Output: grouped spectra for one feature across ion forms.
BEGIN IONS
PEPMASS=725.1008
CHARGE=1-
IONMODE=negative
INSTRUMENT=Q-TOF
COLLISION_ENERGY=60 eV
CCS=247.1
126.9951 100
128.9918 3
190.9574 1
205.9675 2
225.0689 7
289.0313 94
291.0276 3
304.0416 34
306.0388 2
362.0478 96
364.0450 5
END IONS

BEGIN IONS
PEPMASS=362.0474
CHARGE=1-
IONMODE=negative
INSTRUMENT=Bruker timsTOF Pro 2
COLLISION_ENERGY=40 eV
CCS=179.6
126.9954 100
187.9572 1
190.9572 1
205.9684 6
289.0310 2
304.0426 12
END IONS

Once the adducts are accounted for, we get 363.0540 from 725.1008 as [2M-H]-, 363.0547 from 362.0474 as [M-H]-.
Formula: C14H18ClNO6S
Fragments: from the [2M-H]- precursor, 362.0478 C14H17ClNO6S-, 304.0416 C12H15ClNO4S-, 225.0689 C12H14ClO2-, 126.9951 C6H4ClO-
Smiles: O=C(O)CNS(=O)(=O)c1cc(Cl)ccc1OCC1CCCCO1
